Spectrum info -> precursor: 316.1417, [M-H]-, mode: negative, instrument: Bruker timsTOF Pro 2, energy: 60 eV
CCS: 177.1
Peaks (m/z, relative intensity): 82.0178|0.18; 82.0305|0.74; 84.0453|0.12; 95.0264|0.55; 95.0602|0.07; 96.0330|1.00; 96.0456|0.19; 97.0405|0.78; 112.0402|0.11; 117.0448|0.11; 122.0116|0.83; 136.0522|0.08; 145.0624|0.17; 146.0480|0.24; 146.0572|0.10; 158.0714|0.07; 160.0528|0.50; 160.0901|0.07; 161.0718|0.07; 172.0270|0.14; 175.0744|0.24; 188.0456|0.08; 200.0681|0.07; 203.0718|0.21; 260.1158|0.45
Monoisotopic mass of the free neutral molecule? 317.1488
State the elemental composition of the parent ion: C15H18N5O3-
Major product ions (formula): 97.0405 C4H5N2O-; 95.0264 C4H3N2O-; 82.0305 C4H4NO-
Formula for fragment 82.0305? C4H4NO-
How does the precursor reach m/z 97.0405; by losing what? C11H13N3O2
Best-fit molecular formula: C15H19N5O3
How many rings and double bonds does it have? 9
Identify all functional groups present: amide; lactam; pyrazole
Write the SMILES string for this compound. Cc1conc1NC(=O)C1CC(=O)N(C)C1c1cnn(C)c1C
Any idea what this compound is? (2S,3S)-2-(1,5-dimethyl-1H-pyrazol-4-yl)-1-methyl-N-(4-methyl-1,2-oxazol-3-yl)-5-oxopyrrolidine-3-carboxamide
